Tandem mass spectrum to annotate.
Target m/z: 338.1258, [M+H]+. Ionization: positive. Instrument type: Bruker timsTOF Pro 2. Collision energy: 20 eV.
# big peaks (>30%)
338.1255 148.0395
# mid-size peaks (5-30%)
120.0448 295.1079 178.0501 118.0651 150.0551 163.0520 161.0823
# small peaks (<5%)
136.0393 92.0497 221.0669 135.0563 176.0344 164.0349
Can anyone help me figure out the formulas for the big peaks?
178.0501 C9H8NO3+; 161.0823 C8H9N4+; 150.0551 C8H8NO2+; 148.0395 C8H6NO2+; 136.0393 C7H6NO2+; 120.0448 C7H6NO+; 118.0651 C8H8N+; 92.0497 C6H6N+
Candidate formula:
C17H15N5O3
Candidate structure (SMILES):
C(=O)(Cn1nnc(-c2ccccc2C)n1)Nc1ccc2c(c1)OCO2
